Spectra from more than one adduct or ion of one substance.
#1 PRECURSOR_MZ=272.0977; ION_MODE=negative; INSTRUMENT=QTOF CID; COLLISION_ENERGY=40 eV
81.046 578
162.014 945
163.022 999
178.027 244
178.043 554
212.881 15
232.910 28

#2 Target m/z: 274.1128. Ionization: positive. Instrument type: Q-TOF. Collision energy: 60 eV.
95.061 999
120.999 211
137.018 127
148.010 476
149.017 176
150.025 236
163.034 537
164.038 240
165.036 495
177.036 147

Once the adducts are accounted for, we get 273.1050 from 272.0977 as [M-H]-, 273.1055 from 274.1128 as [M+H]+.
Question: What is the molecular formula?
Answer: C13H15N5S
Question: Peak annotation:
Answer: from the [M+H]+ precursor, 165.036 C7H7N3S+, 163.034 C8H7N2S+, 150.025 C7H6N2S+, 148.010 C7H4N2S+, 95.061 C5H7N2+
Question: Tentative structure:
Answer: CCc1cc2c(NCCc3cc[nH]n3)ncnc2s1
